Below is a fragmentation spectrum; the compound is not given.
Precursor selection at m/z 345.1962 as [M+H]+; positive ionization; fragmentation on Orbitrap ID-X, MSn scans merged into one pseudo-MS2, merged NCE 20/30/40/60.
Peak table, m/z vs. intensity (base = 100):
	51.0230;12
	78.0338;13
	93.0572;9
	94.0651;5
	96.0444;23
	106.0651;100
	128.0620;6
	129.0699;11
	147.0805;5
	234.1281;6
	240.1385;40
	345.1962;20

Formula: C23H24N2O
Smiles: C(CC(C)(CCc1ccccn1)C(=O)c1ccccc1)c1ccccn1
